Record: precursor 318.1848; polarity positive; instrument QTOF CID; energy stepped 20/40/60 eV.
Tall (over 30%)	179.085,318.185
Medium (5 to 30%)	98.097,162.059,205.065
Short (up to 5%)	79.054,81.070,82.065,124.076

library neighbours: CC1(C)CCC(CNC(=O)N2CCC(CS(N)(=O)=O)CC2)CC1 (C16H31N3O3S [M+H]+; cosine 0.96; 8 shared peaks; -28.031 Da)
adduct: [M+H]+
candidate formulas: C14H27N3O3S (+0.7 ppm), C11H26ClF2N5O (-5.9 ppm), C10H23N9OS (+9.1 ppm); 20 CHNOPSFCl formulas within 10 ppm
formula: C14H27N3O3S
fragments: 205.065 C7H13N2O3S+; 162.059 C6H12NO2S+; 98.097 C6H12N+; 82.065 C5H8N+; 81.070 C6H9+
groups: sulfonamide, urea, piperidine
smiles: CC1CCC(CNC(=O)N2CCC(CS(N)(=O)=O)CC2)C1
